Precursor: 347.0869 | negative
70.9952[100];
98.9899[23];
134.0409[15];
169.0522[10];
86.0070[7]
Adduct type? [M-H]-. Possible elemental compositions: C17H17FN2O3S (-0.6 ppm), C17H14F6O (-2.0 ppm), C19H18ClFO3 (+3.8 ppm); 110 CHNOPSFCl formulas within 10 ppm. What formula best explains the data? C17H17FN2O3S. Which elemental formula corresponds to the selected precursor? C17H16FN2O3S-. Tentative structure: c1cc(Cc2nc(C)c(C(=O)N3CCCC3C(=O)O)s2)ccc1F. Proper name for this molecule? 1-{2-[(4-fluorophenyl)methyl]-4-methyl-1,3-thiazole-5-carbonyl}pyrrolidine-2-carboxylic acid. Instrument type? Bruker timsTOF Pro 2. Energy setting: 60 eV. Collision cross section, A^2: 189.9.
